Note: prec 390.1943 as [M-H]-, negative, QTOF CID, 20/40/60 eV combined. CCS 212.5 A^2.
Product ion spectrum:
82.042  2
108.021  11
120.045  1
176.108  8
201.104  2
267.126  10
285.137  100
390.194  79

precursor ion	C22H24N5O2-
formula	C22H25N5O2
rdbe	13
groups	amide, pyridine, pyrazole
smiles	c1cnccc1CCn1ccc(NC(=O)c2cc3c([nH]c2=O)CCC(C)(C)C3)n1
